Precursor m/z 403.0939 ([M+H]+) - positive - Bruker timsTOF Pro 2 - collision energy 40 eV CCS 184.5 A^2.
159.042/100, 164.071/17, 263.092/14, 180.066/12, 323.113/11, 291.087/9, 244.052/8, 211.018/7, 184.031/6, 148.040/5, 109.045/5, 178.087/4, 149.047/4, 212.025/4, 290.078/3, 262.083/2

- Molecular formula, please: C17H17F3N2O4S
- Which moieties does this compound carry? ester, methoxy, aniline nitrogen, sulfonamide, benzene ring, trifluoromethyl
- Inferred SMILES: c1ccc(CN(C)c2ccc(S(N)(=O)=O)cc2C(=O)OC)c(C(F)(F)F)c1
- What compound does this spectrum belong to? methyl 2-[methyl({[2-(trifluoromethyl)phenyl]methyl})amino]-5-sulfamoylbenzoate
